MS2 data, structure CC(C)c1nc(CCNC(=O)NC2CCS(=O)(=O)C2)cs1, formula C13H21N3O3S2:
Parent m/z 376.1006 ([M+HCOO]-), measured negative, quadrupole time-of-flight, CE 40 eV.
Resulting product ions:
> 30 %: 78.9857 [CH3O2S-] 117.0009 [C4H5O2S-]
5–30 %: 63.9626 [O2S-] 195.0581 [C9H11N2OS-] 212.0868 [C9H14N3OS-]
≤ 5 %: 195.0669
